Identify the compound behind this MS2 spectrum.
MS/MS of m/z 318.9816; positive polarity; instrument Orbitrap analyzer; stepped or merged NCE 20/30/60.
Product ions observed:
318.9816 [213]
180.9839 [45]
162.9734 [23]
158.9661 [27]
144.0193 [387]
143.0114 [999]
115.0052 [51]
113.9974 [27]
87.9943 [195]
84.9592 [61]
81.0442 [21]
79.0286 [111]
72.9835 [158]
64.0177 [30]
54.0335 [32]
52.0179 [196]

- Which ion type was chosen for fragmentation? [M+H]+
- Candidate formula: C10H8Cl2N4O2S
- Which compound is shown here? 4-chloro-N'-(6-chloro-3-pyridazinyl)benzenesulfonohydrazide
- Compound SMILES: O=S(=O)(NNc1ccc(Cl)nn1)c1ccc(Cl)cc1
